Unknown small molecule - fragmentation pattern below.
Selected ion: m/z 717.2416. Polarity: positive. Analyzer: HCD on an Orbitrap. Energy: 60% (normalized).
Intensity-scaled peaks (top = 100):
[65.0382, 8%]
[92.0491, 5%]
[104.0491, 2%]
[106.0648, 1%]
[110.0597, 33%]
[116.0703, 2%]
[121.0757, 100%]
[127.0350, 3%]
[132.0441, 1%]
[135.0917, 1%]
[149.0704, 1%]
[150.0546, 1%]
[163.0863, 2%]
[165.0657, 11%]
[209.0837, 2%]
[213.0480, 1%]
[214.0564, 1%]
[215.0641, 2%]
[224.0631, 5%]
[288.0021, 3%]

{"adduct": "[M]+", "precursor_ion": "C35H35F2N8O5S+", "fragments": "224.0631 C10H8F2N3O+; 165.0657 C8H9N2O2+; 121.0757 C7H9N2+; 110.0597 C6H8NO+; 92.0491 C6H6N+", "formula": "C35H35F2N8O5S+", "class": "Carboxylic acids and derivatives / Amino acids, peptides, and analogues", "groups": "ester; alcohol; secondary amine; nitrile; carbamate; benzene ring; pyridine", "smiles": "CNCC(=O)OCc1cccnc1N(C)C(=O)OC(C)[n+]1cnn(CC(O)(c2cc(F)ccc2F)C(C)c2nc(-c3ccc(C#N)cc3)cs2)c1", "name": "Isavuconazonium"}
